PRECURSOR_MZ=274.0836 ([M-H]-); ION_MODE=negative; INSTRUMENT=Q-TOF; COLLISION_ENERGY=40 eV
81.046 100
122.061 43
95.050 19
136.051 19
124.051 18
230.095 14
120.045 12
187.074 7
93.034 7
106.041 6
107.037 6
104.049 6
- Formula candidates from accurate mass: C13H13N3O4 (+1.0 ppm), C8H16F3N3O2S (-2.4 ppm), C10H14FN3O5 (-3.2 ppm), C9H17F3NO3P (+3.9 ppm); 29 CHNOPSFCl formulas within 10 ppm
- Formula: C13H13N3O4
- formula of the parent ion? C13H12N3O4-
- Fragmentation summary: 230.095 C12H12N3O2-; 136.051 C6H6N3O-; 124.051 C5H6N3O-; 122.061 C7H8NO-; 120.045 C7H6NO-; 95.050 C6H7O-; 93.034 C6H5O-; 81.046 C4H5N2-
- What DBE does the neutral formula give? 9
- Proposed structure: Cc1ncc(C(=O)N2CCc3occc3C2C(=O)O)[nH]1
- What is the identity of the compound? 5-(2-methyl-1H-imidazole-4-carbonyl)-4H,5H,6H,7H-furo[3,2-c]pyridine-4-carboxylic acid
